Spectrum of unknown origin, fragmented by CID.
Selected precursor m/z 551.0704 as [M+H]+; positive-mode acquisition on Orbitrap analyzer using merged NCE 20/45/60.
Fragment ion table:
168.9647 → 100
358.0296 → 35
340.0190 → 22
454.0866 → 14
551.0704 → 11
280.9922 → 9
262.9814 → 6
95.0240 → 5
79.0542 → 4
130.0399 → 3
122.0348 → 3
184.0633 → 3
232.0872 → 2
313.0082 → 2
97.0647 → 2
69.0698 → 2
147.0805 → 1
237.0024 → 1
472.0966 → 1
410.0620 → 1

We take [M+H]+, so the intact neutral weighs 551.0704 - 1.0073 = 550.0631 Da.
The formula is C21H23BrN6O5S (-0.5 ppm, RDBE 13).
My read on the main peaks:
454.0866 C21H21BrN5O2+, loss of H3NO3S
358.0296 C15H13BrN5O+, loss of C6H11NO4S
340.0190 C15H11BrN5+, loss of C6H13NO5S
262.9814 C11H8BrN2O+, loss of C10H16N4O4S
168.9647 C7H6Br+, loss of C14H18N6O5S
Fragment-to-structure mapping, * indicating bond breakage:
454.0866 *CC1CC(Nc2ncncc2C(=O)c2ccn(Cc3cccc(Br)c3)n2)CC1O
358.0296 *Nc1ncncc1C(=O)c1ccn(Cc2cccc(Br)c2)n1
262.9814 *C(=O)c1ccn(Cc2cccc(Br)c2)n1
168.9647 *Cc1cccc(Br)c1
Record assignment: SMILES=NS(=O)(=O)OCC1CC(Nc2ncncc2C(=O)c2ccn(Cc3cccc(Br)c3)n2)CC1O; formula=C21H23BrN6O5S
